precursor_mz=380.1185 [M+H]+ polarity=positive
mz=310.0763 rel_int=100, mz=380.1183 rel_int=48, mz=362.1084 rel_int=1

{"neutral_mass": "379.1103", "candidate_formulas": "C14H20F2N3O5P (+0.9 ppm), C17H22N3O3PS (-1.9 ppm), C19H17N5O2S (+2.4 ppm), C10H23ClFN5O5S (+5.2 ppm); 126 CHNOPSFCl formulas within 10 ppm", "formula": "C19H17N5O2S", "fragments": "310.0763 C15H12N5OS+", "smiles": "c1cc(C(=O)Nc2ccc3nc(NC(=O)CCC)sc3c2)c2cc[nH]c2n1", "instrument": "Bruker timsTOF Pro 2", "collision_energy": "20 eV", "ccs": "201.9"}
